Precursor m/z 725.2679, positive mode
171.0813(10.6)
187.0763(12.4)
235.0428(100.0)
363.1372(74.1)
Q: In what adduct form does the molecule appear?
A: [2M+H]+
Q: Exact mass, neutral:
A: 362.1300
Q: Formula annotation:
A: C18H22N2O4S
Q: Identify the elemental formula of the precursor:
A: C36H45N4O8S2+
Q: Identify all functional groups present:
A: lactam, sulfonamide, benzene ring
Q: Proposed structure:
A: C1CN(C)C(=O)CC1NS(=O)(=O)c1ccc(OCC)c2ccccc12
Q: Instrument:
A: Bruker timsTOF Pro 2
Q: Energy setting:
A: 40 eV
Q: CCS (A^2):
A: 262.5
